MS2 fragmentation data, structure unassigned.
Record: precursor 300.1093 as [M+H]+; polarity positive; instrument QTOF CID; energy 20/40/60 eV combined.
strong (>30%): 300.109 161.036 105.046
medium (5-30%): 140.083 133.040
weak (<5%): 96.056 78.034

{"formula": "C14H13N5O3", "smiles": "c1(C2CCC(=O)NC2)noc(-c2cccc3[nH]c(=O)[nH]c23)n1"}
